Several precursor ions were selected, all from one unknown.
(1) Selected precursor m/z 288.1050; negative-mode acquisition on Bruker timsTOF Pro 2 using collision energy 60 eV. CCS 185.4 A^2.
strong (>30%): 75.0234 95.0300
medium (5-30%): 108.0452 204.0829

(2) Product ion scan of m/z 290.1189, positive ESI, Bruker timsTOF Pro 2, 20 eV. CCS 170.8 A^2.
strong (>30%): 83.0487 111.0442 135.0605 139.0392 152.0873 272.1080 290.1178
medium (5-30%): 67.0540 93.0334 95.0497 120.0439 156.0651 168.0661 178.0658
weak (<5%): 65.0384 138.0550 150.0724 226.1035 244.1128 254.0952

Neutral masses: 289.1123 from 288.1050 as [M-H]-, 289.1116 from 290.1189 as [M+H]+.
{"formula": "C16H16FNO3", "fragments": "from the [M+H]+ precursor, 152.0873 C9H11FN+, 139.0392 C7H7O3+, 135.0605 C9H8F+, 111.0442 C6H7O2+, 83.0487 C5H7O+", "smiles": "C12(C(=O)NC3CC3c3cccc(F)c3)CC(C(=O)O)(C1)C2"}
